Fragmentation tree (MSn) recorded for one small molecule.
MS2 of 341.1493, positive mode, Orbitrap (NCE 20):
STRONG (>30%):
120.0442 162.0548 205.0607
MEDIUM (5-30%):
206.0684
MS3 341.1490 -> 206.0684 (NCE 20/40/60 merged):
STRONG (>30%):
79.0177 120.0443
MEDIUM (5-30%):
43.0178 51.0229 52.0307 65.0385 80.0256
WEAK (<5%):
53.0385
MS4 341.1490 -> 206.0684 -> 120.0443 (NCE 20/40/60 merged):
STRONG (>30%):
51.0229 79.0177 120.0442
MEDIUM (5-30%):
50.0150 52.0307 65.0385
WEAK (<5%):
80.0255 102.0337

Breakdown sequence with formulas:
C19H21N2O4+ -(C9H11O)-> C10H10N2O3+
adduct: [M+H]+
formula: C19H20N2O4
smiles: CCCc1ccc(OCc2ccc(C(=O)Nc3cc(C)on3)o2)cc1
